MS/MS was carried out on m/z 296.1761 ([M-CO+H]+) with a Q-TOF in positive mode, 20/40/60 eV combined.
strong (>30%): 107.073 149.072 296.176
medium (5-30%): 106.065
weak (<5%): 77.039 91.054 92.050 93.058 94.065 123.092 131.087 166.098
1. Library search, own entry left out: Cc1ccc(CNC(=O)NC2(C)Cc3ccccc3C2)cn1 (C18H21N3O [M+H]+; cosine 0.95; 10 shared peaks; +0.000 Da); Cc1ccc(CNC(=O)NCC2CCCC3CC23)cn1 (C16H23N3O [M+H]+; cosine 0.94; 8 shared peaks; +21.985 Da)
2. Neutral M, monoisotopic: 323.1634
3. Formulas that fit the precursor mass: C19H21N3O2 (+1.1 ppm), C14H24F3N3S (-1.7 ppm), C15H27ClFNO3 (-8.1 ppm); 28 CHNOPSFCl formulas within 10 ppm
4. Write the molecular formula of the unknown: C19H21N3O2
5. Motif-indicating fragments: 91.054 = benzyl/tropylium; 77.039 = phenyl
6. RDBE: 11
7. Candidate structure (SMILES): O=C(NC1c2ccccc2CC1O)c1cc(N2CCCC2)ccn1
